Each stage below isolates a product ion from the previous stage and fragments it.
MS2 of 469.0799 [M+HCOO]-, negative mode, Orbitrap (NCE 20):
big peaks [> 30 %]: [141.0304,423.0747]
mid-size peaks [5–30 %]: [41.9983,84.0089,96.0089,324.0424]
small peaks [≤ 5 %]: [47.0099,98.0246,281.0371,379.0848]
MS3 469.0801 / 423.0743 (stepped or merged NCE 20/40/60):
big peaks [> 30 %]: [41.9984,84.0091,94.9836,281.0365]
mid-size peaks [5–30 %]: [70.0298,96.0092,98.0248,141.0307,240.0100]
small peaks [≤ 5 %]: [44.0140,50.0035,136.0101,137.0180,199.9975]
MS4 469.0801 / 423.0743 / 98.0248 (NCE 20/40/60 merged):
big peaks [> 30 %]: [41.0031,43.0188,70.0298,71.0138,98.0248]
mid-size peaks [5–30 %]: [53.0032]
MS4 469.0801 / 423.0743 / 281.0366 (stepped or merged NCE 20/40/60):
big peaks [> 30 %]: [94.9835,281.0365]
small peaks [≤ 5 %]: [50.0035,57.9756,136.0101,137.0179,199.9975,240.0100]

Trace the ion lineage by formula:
C19H16F3N4O5S-, minus CH2O2 gives C18H14F3N4O3S-, minus C14H10F3N3OS gives C4H4NO2-
C19H16F3N4O5S-, minus CH2O2 gives C18H14F3N4O3S-, minus C5H6N2O3 gives C13H8F3N2S-
Suggest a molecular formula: C18H15F3N4O3S. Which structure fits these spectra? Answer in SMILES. Cc1nn(-c2cccc(C(F)(F)F)c2)c2sc(C(=O)NCC3CNC(=O)O3)cc12.
